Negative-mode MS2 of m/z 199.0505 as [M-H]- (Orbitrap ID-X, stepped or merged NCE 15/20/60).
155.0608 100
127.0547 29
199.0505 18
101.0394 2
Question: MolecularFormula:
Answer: C11H8N2O2
Question: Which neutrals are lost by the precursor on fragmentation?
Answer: CO2 (carbon dioxide) to 155.0608
Question: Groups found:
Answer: carboxylic acid, benzene ring
Question: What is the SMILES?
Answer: c1c(C(=O)O)cnnc1-c1ccccc1
Question: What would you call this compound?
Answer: 6-phenylpyridazine-4-carboxylic acid
